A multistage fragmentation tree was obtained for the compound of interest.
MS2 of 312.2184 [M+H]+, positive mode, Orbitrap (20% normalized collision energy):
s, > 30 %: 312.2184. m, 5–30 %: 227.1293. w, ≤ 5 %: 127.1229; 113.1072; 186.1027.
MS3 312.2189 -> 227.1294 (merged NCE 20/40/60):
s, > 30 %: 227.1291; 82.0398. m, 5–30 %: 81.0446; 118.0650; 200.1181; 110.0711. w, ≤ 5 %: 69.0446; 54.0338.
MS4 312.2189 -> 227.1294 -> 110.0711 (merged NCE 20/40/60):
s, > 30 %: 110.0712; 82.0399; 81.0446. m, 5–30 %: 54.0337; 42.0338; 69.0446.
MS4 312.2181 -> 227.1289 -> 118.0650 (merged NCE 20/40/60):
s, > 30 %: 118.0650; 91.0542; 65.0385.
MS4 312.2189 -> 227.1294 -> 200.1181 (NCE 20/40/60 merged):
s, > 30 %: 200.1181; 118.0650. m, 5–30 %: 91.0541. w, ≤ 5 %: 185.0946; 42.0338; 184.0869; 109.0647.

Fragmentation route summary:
C18H26N5+ -(C5H11N)-> C13H15N4+ -(CHN)-> C12H14N3+
{"formula": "C18H25N5", "smiles": "c1(C)cccc(-c2nnc(C)c(N3CCN(CCC)CC3)n2)c1"}
